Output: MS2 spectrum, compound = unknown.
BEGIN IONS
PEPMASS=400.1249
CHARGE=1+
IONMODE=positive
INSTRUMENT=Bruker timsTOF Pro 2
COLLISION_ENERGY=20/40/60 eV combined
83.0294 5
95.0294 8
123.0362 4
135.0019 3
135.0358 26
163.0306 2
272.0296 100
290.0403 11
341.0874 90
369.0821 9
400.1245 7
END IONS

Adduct [M+H]+ -> M = 400.1249 - 1.0073 = 399.1176 Da
formula_candidates=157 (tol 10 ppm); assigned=C19H18FN5O2S; error=+2.8 ppm; rdbe=13
Interpretation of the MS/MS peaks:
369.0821 C18H14FN4O2S+, loss of methylamine (CH5N)
341.0874 C17H14FN4OS+, loss of C2H5NO
272.0296 C13H7FN3OS+, loss of C6H12N2O
95.0294 C6H4F+, loss of C13H15N5O2S
Record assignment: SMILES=CNC(=O)C1CCCN1C(=O)c1nc(-c2cccs2)n(-c2ccc(F)cc2)n1; formula=C19H18FN5O2S
